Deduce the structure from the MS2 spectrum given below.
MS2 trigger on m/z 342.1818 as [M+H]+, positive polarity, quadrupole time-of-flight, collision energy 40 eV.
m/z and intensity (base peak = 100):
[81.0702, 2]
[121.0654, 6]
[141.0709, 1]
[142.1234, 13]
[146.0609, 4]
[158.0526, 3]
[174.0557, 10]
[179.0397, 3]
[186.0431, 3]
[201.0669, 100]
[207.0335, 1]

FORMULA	C19H23N3O3
RDBE	10
SMILES	COc1ccc(-c2n[nH]cc2C(=O)N2CCOC3CCCCC32)cc1
NAME	4-[3-(4-methoxyphenyl)-1H-pyrazole-4-carbonyl]-octahydro-2H-1,4-benzoxazine
